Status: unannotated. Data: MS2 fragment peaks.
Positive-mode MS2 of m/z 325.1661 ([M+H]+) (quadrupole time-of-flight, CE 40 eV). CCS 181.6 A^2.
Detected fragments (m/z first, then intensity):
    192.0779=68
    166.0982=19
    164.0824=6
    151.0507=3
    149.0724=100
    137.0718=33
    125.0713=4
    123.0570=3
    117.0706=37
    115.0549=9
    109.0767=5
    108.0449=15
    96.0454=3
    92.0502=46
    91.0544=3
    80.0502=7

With [M+H]+ as the ion type, we get M = 325.1661 - 1.0073 = 324.1588.
33 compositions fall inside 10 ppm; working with C18H20N4O2 (+0.6 ppm; RDBE 11).
Going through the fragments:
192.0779 C9H10N3O2+, loss of C9H11N
166.0982 C8H12N3O+, loss of C10H9NO
149.0724 C8H9N2O+, loss of C10H12N2O
137.0718 C7H9N2O+, loss of C11H12N2O
117.0706 C9H9+, loss of C9H12N4O2
Structural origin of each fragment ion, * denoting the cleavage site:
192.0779 *C(=O)N1CCc2c(ncn(C)c2=O)C1
166.0982 *N1CCc2c(ncn(C)c2=O)C1
149.0724 *CCc1c(C*)ncn(C)c1=O
117.0706 *C1Cc2ccccc2C1
So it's Cn1cnc2c(c1=O)CCN(C(=O)NC1Cc3ccccc3C1)C2, which fits C18H20N4O2.
